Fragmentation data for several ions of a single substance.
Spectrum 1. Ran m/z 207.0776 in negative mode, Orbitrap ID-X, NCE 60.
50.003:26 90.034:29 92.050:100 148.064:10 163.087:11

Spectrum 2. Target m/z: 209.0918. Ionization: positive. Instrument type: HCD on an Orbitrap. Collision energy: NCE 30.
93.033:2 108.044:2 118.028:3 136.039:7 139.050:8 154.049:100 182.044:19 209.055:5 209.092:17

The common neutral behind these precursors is 208.0849 from 207.0776 as [M-H]-; 208.0845 from 209.0918 as [M+H]+.
Formula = C10H12N2O3
Fragments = from the [M+H]+ precursor, 136.039 C7H6NO2+
Smiles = Cc1nc(C(=O)N(C)C)ccc1C(=O)O
Name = 6-(dimethylcarbamoyl)-2-methylpyridine-3-carboxylic acid
